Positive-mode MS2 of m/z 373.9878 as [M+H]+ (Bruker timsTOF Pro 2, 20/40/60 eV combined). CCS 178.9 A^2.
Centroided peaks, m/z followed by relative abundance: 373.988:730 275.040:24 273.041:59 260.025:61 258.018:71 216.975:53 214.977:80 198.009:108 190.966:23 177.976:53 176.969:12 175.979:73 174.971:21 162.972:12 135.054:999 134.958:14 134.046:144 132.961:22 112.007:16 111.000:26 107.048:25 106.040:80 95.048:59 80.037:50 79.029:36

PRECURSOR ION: C12H10Cl2N5O3S+
FRAGMENTS: 134.046 C5H4N5+
FORMULA: C12H9Cl2N5O3S
RDBE: 10
GROUPS: methoxy; aniline nitrogen; sulfonamide; benzene ring; pyrimidine; aryl chloride
SMILES: COc1cc(Cl)c(S(=O)(=O)Nc2nc3ncccn3n2)cc1Cl
